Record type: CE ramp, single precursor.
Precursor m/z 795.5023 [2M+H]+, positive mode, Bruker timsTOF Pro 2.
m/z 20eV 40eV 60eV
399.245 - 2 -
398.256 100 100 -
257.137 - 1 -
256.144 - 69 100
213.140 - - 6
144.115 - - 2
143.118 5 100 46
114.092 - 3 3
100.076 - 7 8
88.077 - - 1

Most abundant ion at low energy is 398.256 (C22H32N5O2+); at high energy it is 256.144 (C15H18N3O+).
Q: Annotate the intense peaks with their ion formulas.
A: 398.256 C22H32N5O2+, 256.144 C15H18N3O+, 143.118 C7H15N2O+
Q: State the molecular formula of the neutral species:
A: C22H31N5O2
Q: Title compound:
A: N-[(1H-1,3-benzodiazol-2-yl)(cyclohexyl)methyl]-3-[(3R)-3-hydroxypyrrolidin-1-yl]azetidine-1-carboxamide
Q: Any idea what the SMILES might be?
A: O=C(NC(c1nc2ccccc2[nH]1)C1CCCCC1)N1CC(N2CCC(O)C2)C1
